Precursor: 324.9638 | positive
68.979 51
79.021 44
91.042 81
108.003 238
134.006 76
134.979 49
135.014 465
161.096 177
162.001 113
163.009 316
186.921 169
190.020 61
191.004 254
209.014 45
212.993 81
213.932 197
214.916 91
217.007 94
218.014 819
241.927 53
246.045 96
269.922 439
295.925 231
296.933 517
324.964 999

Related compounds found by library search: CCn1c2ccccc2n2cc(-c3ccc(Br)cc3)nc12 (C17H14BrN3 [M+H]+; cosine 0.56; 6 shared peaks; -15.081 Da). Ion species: [M+H]+. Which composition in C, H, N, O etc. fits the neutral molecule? C12H9BrN2O2S. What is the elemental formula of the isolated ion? C12H10BrN2O2S+. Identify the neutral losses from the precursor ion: C2H4 (ethylene) to 296.933, Br (a bromine radical) to 246.045. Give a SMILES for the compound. CCOc1c(Br)ccc2c1sc1nc[nH]c(=O)c12. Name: 7-bromo-8-ethoxy[1]benzothieno[2,3-d]pyrimidin-4(3H)-one. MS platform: Orbitrap ID-X, MSn scans merged into one pseudo-MS2. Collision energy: NCE 20/40/45/60 merged.
